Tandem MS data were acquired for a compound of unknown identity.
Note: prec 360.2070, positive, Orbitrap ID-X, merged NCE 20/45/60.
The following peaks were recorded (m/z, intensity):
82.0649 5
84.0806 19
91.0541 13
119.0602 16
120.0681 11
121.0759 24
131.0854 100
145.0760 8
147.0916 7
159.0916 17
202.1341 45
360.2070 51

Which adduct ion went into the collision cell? [M+H]+
Write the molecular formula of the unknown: C23H25N3O
Which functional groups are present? amide, benzene ring, pyridine, piperidine
Please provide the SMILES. C1CC(c2c[nH]c3ncccc23)CCN1C(=O)C1CCCc2ccccc21
